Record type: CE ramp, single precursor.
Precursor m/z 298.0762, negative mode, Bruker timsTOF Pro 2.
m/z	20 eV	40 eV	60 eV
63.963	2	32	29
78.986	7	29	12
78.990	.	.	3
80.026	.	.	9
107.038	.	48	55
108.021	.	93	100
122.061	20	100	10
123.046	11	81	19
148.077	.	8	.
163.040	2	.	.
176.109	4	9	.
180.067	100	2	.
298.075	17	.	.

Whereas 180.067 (C9H10NO3-) is the most intense fragment under gentle conditions, 108.021 (C6H4O2-) prevails under harsh ones.
Precursor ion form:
[M-H]-
Formula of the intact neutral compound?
C13H17NO5S
Predicted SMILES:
C1C(NC(=O)COc2cccc(OC)c2)CCS1(=O)=O
Structure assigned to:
N-(1,1-dioxo-1lambda6-thiolan-3-yl)-2-(3-methoxyphenoxy)acetamide
